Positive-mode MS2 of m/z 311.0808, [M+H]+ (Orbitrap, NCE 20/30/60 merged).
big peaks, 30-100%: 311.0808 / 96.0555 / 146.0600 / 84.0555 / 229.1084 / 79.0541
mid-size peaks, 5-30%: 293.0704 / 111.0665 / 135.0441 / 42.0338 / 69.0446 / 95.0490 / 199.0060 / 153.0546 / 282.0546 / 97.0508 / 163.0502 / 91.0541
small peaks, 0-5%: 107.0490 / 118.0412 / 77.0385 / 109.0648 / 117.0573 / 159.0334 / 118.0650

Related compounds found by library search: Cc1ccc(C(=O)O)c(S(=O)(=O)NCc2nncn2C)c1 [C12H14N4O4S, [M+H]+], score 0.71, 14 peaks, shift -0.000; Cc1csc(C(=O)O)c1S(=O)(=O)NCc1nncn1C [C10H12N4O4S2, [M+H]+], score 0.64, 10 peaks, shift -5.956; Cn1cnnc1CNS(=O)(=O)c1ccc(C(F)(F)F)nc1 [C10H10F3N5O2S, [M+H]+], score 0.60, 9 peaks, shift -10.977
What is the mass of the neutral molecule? 310.0736
Possible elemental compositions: C12H14N4O4S (-0.2 ppm), C17H14ClF3 (-0.3 ppm), C15H11ClN6 (+0.5 ppm), C7H17F3N4O2S2 (-3.2 ppm), C7H14F4N4O3S (+4.0 ppm); 32 CHNOPSFCl formulas within 5 ppm
Top-ranked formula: C12H14N4O4S
SMILES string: Cc1cc(S(=O)(=O)NCc2nncn2C)ccc1C(=O)O
